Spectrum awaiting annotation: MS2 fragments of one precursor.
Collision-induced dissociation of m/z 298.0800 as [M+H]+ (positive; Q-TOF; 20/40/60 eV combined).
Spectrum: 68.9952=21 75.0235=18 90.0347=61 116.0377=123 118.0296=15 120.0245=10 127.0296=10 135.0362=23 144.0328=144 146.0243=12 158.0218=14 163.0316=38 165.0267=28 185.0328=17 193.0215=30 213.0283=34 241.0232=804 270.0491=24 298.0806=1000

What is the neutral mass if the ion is [M+H]+? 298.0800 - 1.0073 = 297.0727 Da.
formula_candidates=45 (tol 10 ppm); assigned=C13H10F3N3O2; error=+0.7 ppm; rdbe=9
Annotated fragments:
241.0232 C10H4F3N2O2+, loss of C3H7N
213.0283 C9H4F3N2O+, loss of C4H7NO
Substructures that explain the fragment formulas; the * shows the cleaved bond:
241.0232 *C(=O)c1ccc(-c2noc(C(F)(F)F)n2)cc1
213.0283 *c1ccc(-c2noc(C(F)(F)F)n2)cc1
Pretty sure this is 3-[4-(azetidine-1-carbonyl)phenyl]-5-(trifluoromethyl)-1,2,4-oxadiazole, C13H10F3N3O2, SMILES O=C(c1ccc(-c2noc(C(F)(F)F)n2)cc1)N1CCC1.
